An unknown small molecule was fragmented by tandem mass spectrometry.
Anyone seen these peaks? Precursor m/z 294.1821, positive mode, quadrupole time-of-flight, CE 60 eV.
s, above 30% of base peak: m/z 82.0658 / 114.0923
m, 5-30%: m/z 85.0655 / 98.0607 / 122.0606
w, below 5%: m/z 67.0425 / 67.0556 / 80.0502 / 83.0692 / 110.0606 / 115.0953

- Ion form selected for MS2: [M+H]+
- Product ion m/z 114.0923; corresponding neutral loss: C9H12N2O2
- Formula: C15H23N3O3
- Functional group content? amide; methoxy; tertiary amine; pyrrolidine
- What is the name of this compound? 1-[(5-cyclopropyl-1,3-oxazol-2-yl)methyl]-2-(methoxymethyl)-N-methylpyrrolidine-2-carboxamide
- Structure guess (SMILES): CNC(=O)C1(COC)CCCN1Cc1ncc(C2CC2)o1
